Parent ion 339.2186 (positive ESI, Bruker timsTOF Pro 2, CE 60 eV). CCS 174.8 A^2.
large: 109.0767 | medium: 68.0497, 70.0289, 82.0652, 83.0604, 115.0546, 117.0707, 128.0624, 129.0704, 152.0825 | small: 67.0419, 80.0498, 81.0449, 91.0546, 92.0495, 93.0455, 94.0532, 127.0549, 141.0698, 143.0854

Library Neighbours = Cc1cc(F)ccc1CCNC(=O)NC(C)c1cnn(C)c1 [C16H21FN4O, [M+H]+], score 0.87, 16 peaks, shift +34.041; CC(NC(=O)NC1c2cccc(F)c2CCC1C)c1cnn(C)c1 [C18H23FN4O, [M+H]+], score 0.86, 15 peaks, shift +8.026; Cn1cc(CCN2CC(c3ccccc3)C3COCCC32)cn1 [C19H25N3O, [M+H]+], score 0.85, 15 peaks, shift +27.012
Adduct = [M+H]+
Neutral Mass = 338.2107
Formula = C20H26N4O
Smiles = N(CC1CC12CCCc1ccccc12)C(=O)NC(C)c1cnn(C)c1
